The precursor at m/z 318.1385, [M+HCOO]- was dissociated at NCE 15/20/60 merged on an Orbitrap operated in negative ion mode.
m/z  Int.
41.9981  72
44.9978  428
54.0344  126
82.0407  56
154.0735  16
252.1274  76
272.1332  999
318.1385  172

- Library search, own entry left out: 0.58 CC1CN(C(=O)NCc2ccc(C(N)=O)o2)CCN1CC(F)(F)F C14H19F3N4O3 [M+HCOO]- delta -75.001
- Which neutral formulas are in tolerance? C11H17F2N5O (+0.7 ppm), C13H23NO3S (+1.6 ppm), C13H21ClFN3 (-1.9 ppm), C8H18F3N5O2 (-3.5 ppm), C14H16FN5 (+4.8 ppm)
- What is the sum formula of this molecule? C11H17F2N5O
- Any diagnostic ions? 41.9981 = cyanate
- double_bond_equivalents: 5
- Which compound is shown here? 1-(4,4-difluorocyclohexyl)-3-[(1-methyl-1H-1,2,3-triazol-5-yl)methyl]urea
- Propose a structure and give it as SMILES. Cn1nncc1CNC(=O)NC1CCC(F)(F)CC1
